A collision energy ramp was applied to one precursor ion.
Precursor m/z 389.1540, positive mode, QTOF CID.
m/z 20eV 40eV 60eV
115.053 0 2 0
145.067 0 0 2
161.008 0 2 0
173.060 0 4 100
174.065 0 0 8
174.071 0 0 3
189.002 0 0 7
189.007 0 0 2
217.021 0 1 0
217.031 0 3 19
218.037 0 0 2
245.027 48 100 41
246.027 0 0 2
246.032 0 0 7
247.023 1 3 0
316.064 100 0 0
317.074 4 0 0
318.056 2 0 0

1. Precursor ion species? [M+H]+
2. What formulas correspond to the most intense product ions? 316.064 C16H14NO4S+; 245.027 C13H9O3S+; 217.031 C12H9O2S+
3. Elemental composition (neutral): C20H24N2O4S
4. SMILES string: CN(CC(=O)NC(C)(C)C)C(=O)c1ccc(-c2ccc3c(c2)OCCO3)s1
5. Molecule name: N-tert-butyl-2-{1-[5-(2,3-dihydro-1,4-benzodioxin-6-yl)thiophen-2-yl]-N-methylformamido}acetamide
